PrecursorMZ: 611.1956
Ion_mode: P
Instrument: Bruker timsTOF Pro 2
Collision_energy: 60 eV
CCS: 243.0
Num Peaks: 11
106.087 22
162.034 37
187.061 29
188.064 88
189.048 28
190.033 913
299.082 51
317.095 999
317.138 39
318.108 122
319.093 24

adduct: [2M+Na]+
neutral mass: 294.1038
formula: C14H18N2O3S
smiles: c1(C(=O)NC(CO)COC)c[nH]cc1-c1ccc(C)s1
